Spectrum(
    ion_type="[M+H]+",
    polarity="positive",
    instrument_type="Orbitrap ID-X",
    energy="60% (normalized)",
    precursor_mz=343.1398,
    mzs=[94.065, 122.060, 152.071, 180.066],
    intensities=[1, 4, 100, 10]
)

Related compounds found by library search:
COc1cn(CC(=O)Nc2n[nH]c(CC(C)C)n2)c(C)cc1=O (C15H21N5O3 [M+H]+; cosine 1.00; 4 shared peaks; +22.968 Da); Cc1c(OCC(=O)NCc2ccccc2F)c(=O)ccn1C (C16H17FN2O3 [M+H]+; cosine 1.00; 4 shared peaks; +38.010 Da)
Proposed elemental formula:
C17H18N4O4
double_bond_equivalents:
11
Structure, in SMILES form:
Cn1cc(OCC(=O)Nc2ccc3nc(CO)[nH]c3c2)c(=O)cc1C
